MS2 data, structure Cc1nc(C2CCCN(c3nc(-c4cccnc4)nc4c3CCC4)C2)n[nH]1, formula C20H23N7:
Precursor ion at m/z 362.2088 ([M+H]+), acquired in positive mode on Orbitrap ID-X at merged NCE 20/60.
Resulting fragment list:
| m/z | rel. int. |
|---|---|
| 362.2082 | 100 |
| 150.1026 | 36 |
| 213.1137 | 24 |
| 225.1137 | 9 |
| 196.0870 | 8 |
| 109.0760 | 5 |
| 136.0869 | 4 |
| 110.0600 | 4 |
| 135.0792 | 4 |
| 94.0651 | 3 |
| 279.1607 | 3 |
| 239.1294 | 3 |
